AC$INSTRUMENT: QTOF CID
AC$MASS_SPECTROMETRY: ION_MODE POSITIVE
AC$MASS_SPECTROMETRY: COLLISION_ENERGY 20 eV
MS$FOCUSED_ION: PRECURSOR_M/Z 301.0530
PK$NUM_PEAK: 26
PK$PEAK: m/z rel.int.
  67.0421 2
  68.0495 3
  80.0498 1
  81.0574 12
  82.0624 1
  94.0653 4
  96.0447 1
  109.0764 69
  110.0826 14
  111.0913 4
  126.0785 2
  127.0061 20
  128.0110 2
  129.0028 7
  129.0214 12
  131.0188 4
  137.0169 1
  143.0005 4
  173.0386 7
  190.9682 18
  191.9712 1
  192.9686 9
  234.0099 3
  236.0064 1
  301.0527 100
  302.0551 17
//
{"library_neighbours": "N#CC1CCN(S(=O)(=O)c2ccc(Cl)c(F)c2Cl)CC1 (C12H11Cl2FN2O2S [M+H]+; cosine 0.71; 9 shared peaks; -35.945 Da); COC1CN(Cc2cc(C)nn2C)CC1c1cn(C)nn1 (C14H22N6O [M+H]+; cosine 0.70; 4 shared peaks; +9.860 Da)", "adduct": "[M+H]+", "formula": "C11H13ClN4O2S", "fragments": "190.9682 C5H4ClN2O2S+; 127.0061 C5H4ClN2+; 109.0764 C6H9N2+", "name": "2-amino-5-chloro-N-[2-(1H-pyrrol-1-yl)ethyl]pyridine-3-sulfonamide", "smiles": "Nc1ncc(Cl)cc1S(=O)(=O)NCCn1cccc1"}
